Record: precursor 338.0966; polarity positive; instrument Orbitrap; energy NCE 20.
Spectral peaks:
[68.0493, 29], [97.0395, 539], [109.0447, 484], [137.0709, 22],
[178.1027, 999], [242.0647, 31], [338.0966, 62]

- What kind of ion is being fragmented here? [M+H]+
- Deduce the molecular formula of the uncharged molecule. C15H16FN3O3S
- Proposed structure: O=S(=O)(Cc1cccc(F)c1)N1CCC(Oc2cccnn2)C1
